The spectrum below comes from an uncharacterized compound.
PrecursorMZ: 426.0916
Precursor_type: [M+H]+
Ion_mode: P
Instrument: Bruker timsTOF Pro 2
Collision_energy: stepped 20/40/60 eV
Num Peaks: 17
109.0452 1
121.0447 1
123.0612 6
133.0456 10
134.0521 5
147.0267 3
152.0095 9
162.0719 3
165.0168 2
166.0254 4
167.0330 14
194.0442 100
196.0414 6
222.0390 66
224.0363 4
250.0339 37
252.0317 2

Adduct [M+H]+ -> M = 426.0916 - 1.0073 = 425.0843 Da
Accurate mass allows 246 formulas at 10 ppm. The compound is C21H16FN3O4S (-0.5 ppm, 15 rings plus double bonds).
Interpretation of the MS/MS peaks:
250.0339 C12H9FNO2S+, loss of C9H8N2O2
222.0390 C11H9FNOS+, loss of C10H8N2O3
Explained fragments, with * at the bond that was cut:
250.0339 *C(=O)Cn1c(-c2ccc(F)cc2)c(C)sc1=O
222.0390 *Cn1c(-c2ccc(F)cc2)c(C)sc1=O
Verdict: Cc1sc(=O)n(CC(=O)Nc2ccc3c(c2)C(=O)N(C)C3=O)c1-c1ccc(F)cc1 (formula C21H16FN3O4S).
